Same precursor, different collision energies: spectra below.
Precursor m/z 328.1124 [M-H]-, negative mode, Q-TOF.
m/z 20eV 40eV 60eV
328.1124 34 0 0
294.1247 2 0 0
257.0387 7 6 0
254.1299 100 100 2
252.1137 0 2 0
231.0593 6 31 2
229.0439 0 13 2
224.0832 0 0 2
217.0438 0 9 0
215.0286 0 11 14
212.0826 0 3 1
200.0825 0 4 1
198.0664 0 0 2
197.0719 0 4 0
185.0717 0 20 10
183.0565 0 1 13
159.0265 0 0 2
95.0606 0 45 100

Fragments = 231.0593 C12H11N2OS-, 229.0439 C12H9N2OS-, 215.0286 C11H7N2OS-, 185.0717 C11H9N2O-, 183.0565 C11H7N2O-
Formula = C17H19N3O2S
Smiles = Cc1c(-c2ccccc2)[nH]c(SCC(=O)NCC2CC2)nc1=O
Name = N-(cyclopropylmethyl)-2-[(5-methyl-4-oxo-6-phenyl-1,4-dihydropyrimidin-2-yl)sulfanyl]acetamide
